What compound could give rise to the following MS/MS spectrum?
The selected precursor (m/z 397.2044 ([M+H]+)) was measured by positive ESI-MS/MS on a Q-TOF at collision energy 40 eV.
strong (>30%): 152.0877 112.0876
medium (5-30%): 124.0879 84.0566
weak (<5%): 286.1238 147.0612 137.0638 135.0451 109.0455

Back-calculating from [M+H]+, 397.2044 - 1.0073 yields a neutral mass of 396.1971 Da.
A 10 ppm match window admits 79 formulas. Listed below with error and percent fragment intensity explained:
C15H25FN10S +0.7 ppm, 100%
C22H25FN4O2 +2.4 ppm, 100%
C12H23F3N10O2 +3.5 ppm, 100%
C17H26ClFN8 +4.6 ppm, 100%
Fragments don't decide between C22H25FN4O2 and C15H25FN10S here. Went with C22H25FN4O2 (+2.4 ppm, RDBE 12).
Major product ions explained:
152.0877 C9H11FN+, loss of C13H15N3O2
135.0451 C8H7O2+, loss of C14H19FN4
112.0876 C5H10N3+, loss of C17H16FNO2
109.0455 C7H6F+, loss of C15H20N4O2; fluorobenzyl
84.0566 C3H6N3+, loss of C19H20FNO2
Correct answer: CCn1c(C)nnc1CNC(Cc1ccc(F)cc1)C1COc2ccccc2O1 with formula C22H25FN4O2
